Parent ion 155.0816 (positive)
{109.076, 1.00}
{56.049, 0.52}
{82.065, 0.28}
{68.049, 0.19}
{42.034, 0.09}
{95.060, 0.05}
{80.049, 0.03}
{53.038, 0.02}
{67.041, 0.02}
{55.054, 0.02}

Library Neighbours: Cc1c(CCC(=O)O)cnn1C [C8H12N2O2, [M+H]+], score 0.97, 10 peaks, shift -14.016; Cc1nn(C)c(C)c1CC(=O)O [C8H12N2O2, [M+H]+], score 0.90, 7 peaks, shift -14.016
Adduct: [M+H]+
Candidate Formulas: C7H10N2O2 (+0.6 ppm)
Formula: C7H10N2O2
Fragments: 109.076 C6H9N2+; 95.060 C5H7N2+; 80.049 C5H6N+
Smiles: Cc1c(CC(=O)O)cnn1C
Instrument: Orbitrap ID-X
Collision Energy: 60% (normalized)
